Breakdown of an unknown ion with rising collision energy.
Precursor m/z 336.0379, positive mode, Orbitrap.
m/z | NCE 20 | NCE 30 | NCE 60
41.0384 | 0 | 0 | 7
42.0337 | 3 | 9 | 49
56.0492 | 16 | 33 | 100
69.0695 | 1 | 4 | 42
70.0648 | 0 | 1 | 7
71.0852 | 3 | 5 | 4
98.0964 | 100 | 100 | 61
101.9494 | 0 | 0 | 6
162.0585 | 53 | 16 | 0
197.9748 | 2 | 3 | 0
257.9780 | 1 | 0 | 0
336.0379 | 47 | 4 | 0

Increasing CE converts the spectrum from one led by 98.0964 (C6H12N+) to one led by 56.0492 (C3H6N+).
ADDUCT: [M+H]+
FRAGMENTS: 162.0585 C6H12NO2S+; 98.0964 C6H12N+; 69.0695 C5H9+; 56.0492 C3H6N+; 42.0337 C2H4N+
FORMULA: C11H18BrN3O2S
SMILES: Cc1nn(S(=O)(=O)N2CCC(C)CC2)c(C)c1Br
